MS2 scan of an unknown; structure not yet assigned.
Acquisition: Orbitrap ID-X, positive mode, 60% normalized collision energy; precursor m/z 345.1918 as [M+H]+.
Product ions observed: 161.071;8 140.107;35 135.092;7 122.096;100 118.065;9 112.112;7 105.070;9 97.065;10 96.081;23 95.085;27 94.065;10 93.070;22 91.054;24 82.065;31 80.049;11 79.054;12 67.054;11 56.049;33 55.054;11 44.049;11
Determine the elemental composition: C18H24N4O3. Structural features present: amide, imide, secondary amine, urea, benzene ring, piperidine. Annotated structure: CC1(c2cccc(NC(=O)CCC3CCNCC3)c2)NC(=O)NC1=O.
